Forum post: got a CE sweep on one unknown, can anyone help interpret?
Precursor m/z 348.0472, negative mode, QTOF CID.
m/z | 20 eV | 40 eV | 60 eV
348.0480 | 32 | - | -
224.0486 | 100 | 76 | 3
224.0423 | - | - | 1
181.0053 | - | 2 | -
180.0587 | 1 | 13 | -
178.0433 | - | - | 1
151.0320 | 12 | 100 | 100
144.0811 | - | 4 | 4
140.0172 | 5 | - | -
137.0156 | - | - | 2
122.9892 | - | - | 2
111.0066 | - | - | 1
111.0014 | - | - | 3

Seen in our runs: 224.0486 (C11H11ClNO2-) tops the low-energy scan, 151.0320 (C9H8Cl-) tops the high-energy scan.
1. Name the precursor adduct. [M-H]-
2. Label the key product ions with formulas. 224.0486 C11H11ClNO2-; 180.0587 C10H11ClN-; 151.0320 C9H8Cl-
3. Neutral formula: C17H16ClNO3S
4. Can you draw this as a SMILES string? O=C(O)C1CN(C(=O)Cc2ccsc2)CC1c1ccc(Cl)cc1
5. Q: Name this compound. (3S,4R)-4-(4-chlorophenyl)-1-[2-(thiophen-3-yl)acetyl]pyrrolidine-3-carboxylic acid
